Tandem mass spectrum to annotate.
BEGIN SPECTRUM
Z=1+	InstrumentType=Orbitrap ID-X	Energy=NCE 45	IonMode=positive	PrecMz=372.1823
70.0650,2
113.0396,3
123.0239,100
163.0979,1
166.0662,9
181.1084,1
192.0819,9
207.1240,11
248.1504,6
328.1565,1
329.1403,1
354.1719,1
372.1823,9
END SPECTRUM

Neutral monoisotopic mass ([M+H]+): 372.1823 - 1.0073 = 371.1750 Da
Of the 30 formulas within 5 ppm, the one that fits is C19H22FN5O2 (-2.0 ppm, RDBE 11).
Assign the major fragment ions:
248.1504 C12H18N5O+, loss of C7H5FO
207.1240 C10H15N4O+, loss of C9H8FNO
192.0819 C11H11FNO+, loss of C8H12N4O
166.0662 C9H9FNO+, loss of C10H14N4O
123.0239 C7H4FO+, loss of C12H19N5O
Substructures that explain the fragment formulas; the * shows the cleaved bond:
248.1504 *N1CCN(c2cc(N3CCOCC3)ncn2)CC1
192.0819 *CCN(CC*)C(=O)c1cccc(F)c1
123.0239 *C(=O)c1cccc(F)c1
Match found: C19H22FN5O2 / O=C(c1cccc(F)c1)N1CCN(c2cc(N3CCOCC3)ncn2)CC1
